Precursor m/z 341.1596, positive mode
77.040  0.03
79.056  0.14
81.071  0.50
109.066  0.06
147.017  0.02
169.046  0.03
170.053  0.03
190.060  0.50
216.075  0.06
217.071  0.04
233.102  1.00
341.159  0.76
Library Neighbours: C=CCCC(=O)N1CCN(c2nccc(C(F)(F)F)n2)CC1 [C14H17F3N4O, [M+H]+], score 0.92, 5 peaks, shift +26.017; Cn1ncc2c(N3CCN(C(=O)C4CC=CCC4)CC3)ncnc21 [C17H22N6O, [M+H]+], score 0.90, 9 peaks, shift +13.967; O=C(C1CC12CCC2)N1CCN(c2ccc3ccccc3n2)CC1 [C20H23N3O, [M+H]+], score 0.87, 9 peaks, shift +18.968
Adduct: [M+H]+
Neutral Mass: 340.1511
Formula: C16H19F3N4O
Fragments: 233.102 C9H12F3N4+, 190.060 C7H7F3N3+, 81.071 C6H9+
Smiles: O=C(C1CC=CCC1)N1CCN(c2nccc(C(F)(F)F)n2)CC1
Name: 2-[4-(cyclohex-3-ene-1-carbonyl)piperazin-1-yl]-4-(trifluoromethyl)pyrimidine
Instrument: Bruker timsTOF Pro 2
Collision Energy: stepped 20/40/60 eV
